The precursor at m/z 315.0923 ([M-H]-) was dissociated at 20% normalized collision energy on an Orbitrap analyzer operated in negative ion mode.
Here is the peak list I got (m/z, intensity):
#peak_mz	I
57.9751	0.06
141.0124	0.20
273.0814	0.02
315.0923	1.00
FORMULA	C15H16N4O2S
GROUPS	amide, aniline nitrogen, benzene ring, thiazole
SMILES	CC(=O)Nc1nc(C(=O)Nc2ccc3c(c2)N(C)CC3)cs1
